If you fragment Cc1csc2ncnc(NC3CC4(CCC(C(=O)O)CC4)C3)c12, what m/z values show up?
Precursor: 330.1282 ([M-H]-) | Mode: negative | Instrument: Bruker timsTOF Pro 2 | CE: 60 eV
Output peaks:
163.033 [100]  164.025 [14]  190.048 [12]  164.030 [12]
